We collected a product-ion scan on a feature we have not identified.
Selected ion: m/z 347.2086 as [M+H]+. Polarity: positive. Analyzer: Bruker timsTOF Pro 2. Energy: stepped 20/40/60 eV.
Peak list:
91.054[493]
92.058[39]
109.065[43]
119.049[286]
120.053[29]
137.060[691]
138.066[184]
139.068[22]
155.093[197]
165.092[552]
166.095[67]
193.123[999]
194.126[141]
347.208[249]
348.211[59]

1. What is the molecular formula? C18H26N4O3
2. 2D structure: CCOc1ccc(C(C)NC(=O)c2c(C)nn(C)c2N)cc1OCC
